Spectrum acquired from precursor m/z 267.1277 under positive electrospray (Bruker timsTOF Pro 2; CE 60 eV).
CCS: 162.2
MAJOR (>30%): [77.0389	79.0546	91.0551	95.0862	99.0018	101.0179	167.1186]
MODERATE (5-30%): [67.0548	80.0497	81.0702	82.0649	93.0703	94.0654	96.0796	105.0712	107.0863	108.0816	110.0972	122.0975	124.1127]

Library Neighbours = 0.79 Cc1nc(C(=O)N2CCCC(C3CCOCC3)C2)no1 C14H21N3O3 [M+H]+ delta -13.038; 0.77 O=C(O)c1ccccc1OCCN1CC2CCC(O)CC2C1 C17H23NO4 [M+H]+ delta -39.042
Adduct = [M+H]+
Formula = C12H18N4OS
Fragments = 167.1186 C9H15N2O+; 107.0863 C8H11+; 101.0179 C3H5N2S+; 99.0018 C3H3N2S+; 95.0862 C7H11+; 91.0551 C7H7+; 79.0546 C6H7+; 77.0389 C6H5+
Smiles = N(CC12CCCC1NCC2)C(=O)c1nnc(C)s1
Name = rac-N-{[(3aR,6aR)-octahydrocyclopenta[b]pyrrol-3a-yl]methyl}-5-methyl-1,3,4-thiadiazole-2-carboxamide
